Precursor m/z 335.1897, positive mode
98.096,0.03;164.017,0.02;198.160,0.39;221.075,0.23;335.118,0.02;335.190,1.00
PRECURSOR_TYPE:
[M+H]+
What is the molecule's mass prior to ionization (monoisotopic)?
334.1827
Best-fit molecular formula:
C17H26N4OS
2D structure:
CCN1CCN(CCCNC(=O)c2cc3sccc3n2C)CC1
Any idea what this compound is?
N-[3-(4-ethylpiperazin-1-yl)propyl]-4-methyl-4H-thieno[3,2-b]pyrrole-5-carboxamide
Instrument:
Orbitrap ID-X
CE:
NCE 20%
